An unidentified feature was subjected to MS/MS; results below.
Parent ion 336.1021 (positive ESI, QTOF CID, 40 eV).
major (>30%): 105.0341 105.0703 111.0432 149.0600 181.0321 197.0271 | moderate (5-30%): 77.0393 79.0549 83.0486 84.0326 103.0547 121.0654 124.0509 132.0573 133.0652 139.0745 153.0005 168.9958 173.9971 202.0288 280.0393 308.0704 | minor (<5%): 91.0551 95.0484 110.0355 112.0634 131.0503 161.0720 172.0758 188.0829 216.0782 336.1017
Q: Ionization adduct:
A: [M+H]+
Q: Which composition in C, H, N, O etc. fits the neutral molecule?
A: C15H17N3O4S
Q: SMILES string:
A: CCOc1cncc(NS(=O)(=O)c2cccc3c2OCCC3)n1
